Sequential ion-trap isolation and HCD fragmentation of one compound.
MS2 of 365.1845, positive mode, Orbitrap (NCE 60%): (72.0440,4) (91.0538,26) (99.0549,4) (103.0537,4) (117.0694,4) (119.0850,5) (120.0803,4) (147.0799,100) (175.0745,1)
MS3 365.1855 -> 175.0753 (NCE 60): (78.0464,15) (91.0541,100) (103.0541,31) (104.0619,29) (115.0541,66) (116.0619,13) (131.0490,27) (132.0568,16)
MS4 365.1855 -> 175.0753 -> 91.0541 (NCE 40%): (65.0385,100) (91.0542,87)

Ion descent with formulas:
C22H25N2O3+ -(C11H14N2O)-> C11H11O2+ -(C4H4O2)-> C7H7+
{"adduct": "[M+H]+", "formula": "C22H24N2O3", "smiles": "COc1ccc2c(c1)C(C(=O)N1CCNC(=O)C1c1ccccc1C)CC2"}
